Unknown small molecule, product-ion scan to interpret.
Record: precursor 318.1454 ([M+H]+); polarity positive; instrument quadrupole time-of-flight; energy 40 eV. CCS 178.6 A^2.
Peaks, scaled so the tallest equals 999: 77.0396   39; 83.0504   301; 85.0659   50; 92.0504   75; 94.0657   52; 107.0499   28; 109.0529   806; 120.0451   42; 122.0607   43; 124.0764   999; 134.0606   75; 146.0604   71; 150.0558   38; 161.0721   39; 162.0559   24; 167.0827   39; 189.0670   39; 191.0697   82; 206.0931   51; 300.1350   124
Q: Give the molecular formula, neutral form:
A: C16H19N3O4
Q: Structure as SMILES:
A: COc1ccccc1NC(=O)Cc1noc(C2CCOCC2)n1
